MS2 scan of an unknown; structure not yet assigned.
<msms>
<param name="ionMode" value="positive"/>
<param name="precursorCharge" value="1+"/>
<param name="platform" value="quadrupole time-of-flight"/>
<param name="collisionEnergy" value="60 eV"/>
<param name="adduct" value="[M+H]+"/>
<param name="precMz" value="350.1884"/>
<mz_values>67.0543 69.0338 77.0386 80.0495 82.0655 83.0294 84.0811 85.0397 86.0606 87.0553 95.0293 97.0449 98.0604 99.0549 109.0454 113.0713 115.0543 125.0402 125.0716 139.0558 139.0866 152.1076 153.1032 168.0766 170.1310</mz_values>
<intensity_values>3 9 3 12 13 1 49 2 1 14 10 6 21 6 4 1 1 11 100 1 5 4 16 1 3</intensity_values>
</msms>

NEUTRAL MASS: 349.1802
PRECURSOR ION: C18H25FN3O3+
FRAGMENTS: 98.0604 C5H8NO+; 87.0553 C3H7N2O+; 84.0811 C5H10N+; 82.0655 C5H8N+; 80.0495 C5H6N+
DIAGNOSTIC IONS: 109.0454 = fluorobenzyl; 84.0811 = tetrahydropyridinium (piperidine type)
FORMULA: C18H24FN3O3
RDBE: 8
GROUPS: amide; urea; benzene ring; piperidine; aryl fluoride
SMILES: O=C(CCCOc1ccc(F)cc1)N1CCC(N2CCNC2=O)CC1
NAME: 1-{1-[4-(4-fluorophenoxy)butanoyl]piperidin-4-yl}imidazolidin-2-one
